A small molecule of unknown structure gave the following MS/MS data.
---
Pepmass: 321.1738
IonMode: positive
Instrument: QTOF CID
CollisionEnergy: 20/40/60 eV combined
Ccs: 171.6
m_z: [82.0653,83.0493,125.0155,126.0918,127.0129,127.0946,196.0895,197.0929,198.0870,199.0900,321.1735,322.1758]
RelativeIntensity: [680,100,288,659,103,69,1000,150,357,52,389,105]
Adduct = [M+H]+
Neutral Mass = 320.1655
Precursor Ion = C18H26ClN2O+
Fragments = 196.0895 C11H15ClN+, 126.0918 C7H12NO+, 125.0155 C7H6Cl+, 83.0493 C5H7O+, 82.0653 C5H8N+
Diagnostic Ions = 125.0155 = chlorobenzyl
Formula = C18H25ClN2O
Rdbe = 7
Groups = amide; secondary amine; benzene ring; piperidine; pyrrolidine; aryl chloride
Smiles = O=C(CC1CCNCC1)N1CCCC1Cc1ccccc1Cl
